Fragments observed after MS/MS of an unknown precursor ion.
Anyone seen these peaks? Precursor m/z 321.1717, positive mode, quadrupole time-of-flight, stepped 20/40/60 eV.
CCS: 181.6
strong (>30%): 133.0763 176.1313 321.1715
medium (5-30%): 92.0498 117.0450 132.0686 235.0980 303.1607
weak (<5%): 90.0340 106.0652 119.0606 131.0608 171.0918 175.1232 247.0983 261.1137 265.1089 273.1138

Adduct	[M+H]+
Formula	C19H20N4O
Smiles	Cc1nc(C(=O)N2CC(C(C)C)Nc3ccccc32)ccc1C#N
